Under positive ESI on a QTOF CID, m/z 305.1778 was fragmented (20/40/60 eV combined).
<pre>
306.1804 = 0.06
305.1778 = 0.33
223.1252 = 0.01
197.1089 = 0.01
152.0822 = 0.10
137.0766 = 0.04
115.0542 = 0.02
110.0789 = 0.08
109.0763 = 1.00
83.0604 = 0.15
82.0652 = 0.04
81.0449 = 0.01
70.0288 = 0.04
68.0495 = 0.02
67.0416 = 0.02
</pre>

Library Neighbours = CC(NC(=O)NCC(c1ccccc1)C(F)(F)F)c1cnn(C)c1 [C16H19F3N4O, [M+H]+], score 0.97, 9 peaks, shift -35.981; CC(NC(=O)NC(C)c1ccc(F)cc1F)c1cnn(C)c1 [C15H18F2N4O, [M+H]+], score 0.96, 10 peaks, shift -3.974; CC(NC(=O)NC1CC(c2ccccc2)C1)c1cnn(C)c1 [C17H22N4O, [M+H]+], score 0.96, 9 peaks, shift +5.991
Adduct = [M+H]+
Neutral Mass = 304.1699
Formula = C16H21FN4O
Fragments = 152.0822 C7H10N3O+, 109.0763 C6H9N2+, 83.0604 C4H7N2+
Smiles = c1(CCNC(=O)NC(C)c2cnn(C)c2)ccc(F)cc1C
